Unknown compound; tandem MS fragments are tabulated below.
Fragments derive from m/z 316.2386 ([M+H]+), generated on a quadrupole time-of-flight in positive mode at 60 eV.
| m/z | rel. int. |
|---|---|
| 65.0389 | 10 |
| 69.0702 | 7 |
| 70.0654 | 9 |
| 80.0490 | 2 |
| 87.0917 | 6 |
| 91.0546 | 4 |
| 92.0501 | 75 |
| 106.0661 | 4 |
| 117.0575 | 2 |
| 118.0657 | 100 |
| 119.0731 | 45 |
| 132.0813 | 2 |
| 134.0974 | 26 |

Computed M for [M+H]+: 316.2386 - 1.0073 = 315.2313
8 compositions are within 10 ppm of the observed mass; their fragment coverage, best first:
C19H29N3O +0.8 ppm, 100%
C12H26FN9 +5.7 ppm, 65%
C16H30FN3O2 -2.8 ppm, 11%
C16H33N3OS -9.9 ppm, 11%
C17H34NO2P -4.4 ppm, 9%
Result: C19H29N3O explains the most MS/MS signal at +0.8 ppm, RDBE 7.
Fragment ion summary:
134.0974 C9H12N+, loss of C10H18N2O
119.0731 C8H9N+, loss of C11H21N2O
118.0657 C8H8N+, loss of C11H22N2O
92.0501 C6H6N+, loss of C13H24N2O
70.0654 C4H8N+, loss of C15H22N2O; pyrrolinium (proline/pyrrolidine immonium)
69.0702 C5H9+, loss of C14H21N3O
65.0389 C5H5+, loss of C14H25N3O
Fragment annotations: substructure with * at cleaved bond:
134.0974 *C(CCC)c1cccnc1
119.0731 *CCC(*)c1cccnc1
118.0657 *CCC(*)c1cccnc1
92.0501 *C(*)c1cccnc1
Note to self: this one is CCCC(NC1CCN(C(=O)C2CCCC2)C1)c1cccnc1, C19H29N3O.
